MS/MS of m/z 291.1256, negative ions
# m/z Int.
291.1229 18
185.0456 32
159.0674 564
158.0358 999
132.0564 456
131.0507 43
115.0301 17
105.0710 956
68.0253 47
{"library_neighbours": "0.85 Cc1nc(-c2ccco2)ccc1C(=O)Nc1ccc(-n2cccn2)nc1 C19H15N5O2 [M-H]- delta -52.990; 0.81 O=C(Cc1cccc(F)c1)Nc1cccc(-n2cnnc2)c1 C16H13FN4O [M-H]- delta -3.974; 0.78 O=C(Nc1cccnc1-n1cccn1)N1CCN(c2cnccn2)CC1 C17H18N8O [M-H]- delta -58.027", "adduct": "[M-H]-", "formula": "C17H16N4O", "fragments": "185.0456 C9H5N4O-, 159.0674 C8H7N4-, 131.0507 C9H7O-, 105.0710 C8H9-, 68.0253 C2H2N3-", "smiles": "c1cc(NC(=O)Cc2ccccc2C)cc(-n2cnnc2)c1", "instrument": "Bruker timsTOF Pro 2", "collision_energy": "40 eV", "ccs": "175.2"}
